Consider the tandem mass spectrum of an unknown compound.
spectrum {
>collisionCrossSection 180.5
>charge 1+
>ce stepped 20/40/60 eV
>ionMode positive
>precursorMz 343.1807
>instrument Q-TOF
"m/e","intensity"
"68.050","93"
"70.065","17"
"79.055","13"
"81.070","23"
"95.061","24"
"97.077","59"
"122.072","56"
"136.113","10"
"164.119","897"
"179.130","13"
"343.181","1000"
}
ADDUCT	[M+H]+
NEUTRAL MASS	342.1726
PRECURSOR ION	C15H27N4O3S+
FRAGMENTS	164.119 C9H14N3+; 122.072 C6H8N3+; 68.050 C4H6N+
FORMULA	C15H26N4O3S
RDBE	5
GROUPS	sulfonamide
SMILES	CC(C)c1nc2n(n1)CCCC2NS(=O)(=O)CC1CCCCO1
